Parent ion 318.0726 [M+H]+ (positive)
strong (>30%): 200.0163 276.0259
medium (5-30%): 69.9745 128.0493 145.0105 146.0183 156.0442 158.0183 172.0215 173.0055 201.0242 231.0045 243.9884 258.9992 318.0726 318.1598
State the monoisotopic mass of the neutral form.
317.0657
Deduce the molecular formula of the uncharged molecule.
C15H15N3OS2
Product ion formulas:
276.0259 C12H10N3OS2+, 258.9992 C12H7N2OS2+, 243.9884 C12H6NOS2+, 231.0045 C11H7N2S2+
Which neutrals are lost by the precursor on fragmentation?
C3H6 (propene) to 276.0259
Identify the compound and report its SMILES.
CC(C)Sc1nc2sc(-c3ccccc3)cc2c(=O)n1N
Which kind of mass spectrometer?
Orbitrap ID-X, MSn scans merged into one pseudo-MS2
Collision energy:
merged NCE 20/30/40/60
